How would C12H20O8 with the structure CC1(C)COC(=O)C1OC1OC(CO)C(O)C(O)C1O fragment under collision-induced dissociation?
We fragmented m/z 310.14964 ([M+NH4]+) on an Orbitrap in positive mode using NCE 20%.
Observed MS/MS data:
(85.02816,155); (97.02816,26); (113.05956,44); (127.03876,64); (131.07008,999); (145.04942,206); (163.06009,49)
